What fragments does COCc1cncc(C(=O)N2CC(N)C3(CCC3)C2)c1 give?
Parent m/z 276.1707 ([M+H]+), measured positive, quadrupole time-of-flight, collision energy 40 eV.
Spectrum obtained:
[(90.0345,9),(94.0655,12),(108.0812,8),(120.0448,12),(122.0603,59),(150.0553,48),(152.0710,100),(248.1399,10)]
